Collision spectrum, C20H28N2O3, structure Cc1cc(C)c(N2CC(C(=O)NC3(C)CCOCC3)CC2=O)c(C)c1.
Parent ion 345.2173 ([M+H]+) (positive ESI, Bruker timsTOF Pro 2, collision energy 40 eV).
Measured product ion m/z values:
81.0714 3 C6H9+
119.0866 4 C9H11+
148.1130 100 C10H14N+
160.0764 6 C10H10NO+
202.1235 9 C13H16NO+
247.1450 9 C14H19N2O2+
